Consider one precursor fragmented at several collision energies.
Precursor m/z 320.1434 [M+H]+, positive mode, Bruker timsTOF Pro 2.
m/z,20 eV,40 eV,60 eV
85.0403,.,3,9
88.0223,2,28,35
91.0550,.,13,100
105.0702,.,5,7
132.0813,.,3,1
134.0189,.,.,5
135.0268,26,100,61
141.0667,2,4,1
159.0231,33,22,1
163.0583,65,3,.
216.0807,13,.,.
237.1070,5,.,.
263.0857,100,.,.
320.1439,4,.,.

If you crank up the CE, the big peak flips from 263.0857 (C13H15N2O2S+) to 91.0550 (C7H7+).
Q: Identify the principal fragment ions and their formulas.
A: 263.0857 C13H15N2O2S+; 163.0583 C10H11S+; 135.0268 C8H7S+; 91.0550 C7H7+; 88.0223 C3H6NS+
Q: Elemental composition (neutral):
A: C16H21N3O2S
Q: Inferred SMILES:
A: C=CCNC(=O)NC(=O)CN1CCSCC1c1ccccc1
